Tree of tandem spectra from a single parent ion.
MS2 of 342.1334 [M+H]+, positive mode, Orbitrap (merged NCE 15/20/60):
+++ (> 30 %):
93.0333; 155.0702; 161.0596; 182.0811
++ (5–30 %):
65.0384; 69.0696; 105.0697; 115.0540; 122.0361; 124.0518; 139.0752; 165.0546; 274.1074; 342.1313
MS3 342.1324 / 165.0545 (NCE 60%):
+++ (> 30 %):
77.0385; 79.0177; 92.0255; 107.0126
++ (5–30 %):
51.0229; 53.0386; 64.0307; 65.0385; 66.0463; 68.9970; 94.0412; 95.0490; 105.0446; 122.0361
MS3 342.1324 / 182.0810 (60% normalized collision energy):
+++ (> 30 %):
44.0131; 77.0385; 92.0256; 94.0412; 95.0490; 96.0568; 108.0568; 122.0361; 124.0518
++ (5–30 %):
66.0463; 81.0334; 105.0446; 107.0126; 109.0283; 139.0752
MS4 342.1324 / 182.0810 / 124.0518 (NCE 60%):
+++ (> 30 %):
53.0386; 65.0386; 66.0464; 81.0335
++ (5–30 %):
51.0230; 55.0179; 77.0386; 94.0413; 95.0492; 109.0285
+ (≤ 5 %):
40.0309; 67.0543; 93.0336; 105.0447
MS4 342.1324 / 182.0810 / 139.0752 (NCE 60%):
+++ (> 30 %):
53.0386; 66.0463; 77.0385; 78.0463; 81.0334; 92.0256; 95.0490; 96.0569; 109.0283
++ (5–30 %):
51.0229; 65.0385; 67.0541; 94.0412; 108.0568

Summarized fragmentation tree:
C19H20NO5+, minus C10H11NO2 gives C9H9O3+
C19H20NO5+, minus C10H8O2 gives C9H12NO3+, minus C2H4NO gives C7H8O2+
C19H20NO5+, minus C10H8O2 gives C9H12NO3+, minus CHNO gives C8H11O2+
Question: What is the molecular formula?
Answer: C19H19NO5
Question: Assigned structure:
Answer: COc1cc(OC)cc(C(=O)NCC(c2ccco2)c2ccco2)c1
